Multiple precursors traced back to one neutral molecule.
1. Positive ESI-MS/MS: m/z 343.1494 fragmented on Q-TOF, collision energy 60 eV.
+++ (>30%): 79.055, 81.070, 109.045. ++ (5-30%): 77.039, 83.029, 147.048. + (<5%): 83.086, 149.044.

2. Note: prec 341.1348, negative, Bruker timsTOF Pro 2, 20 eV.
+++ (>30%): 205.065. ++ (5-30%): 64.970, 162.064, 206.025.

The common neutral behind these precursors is 342.1421 from 343.1494 as [M+H]+; 342.1421 from 341.1348 as [M-H]-.
formula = C16H23FN2O3S
fragments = from the [M-H]- precursor, 205.065 C7H13N2O3S-, 64.970 HO2S-
smiles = CC(Cc1ccc(F)cc1)NC(=O)NCC1CCS(=O)(=O)CC1
